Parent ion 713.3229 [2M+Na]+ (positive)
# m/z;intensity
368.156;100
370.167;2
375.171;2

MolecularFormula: C16H22F3N3O2. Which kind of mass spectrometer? Bruker timsTOF Pro 2. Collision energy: 40 eV. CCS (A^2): 260.5.
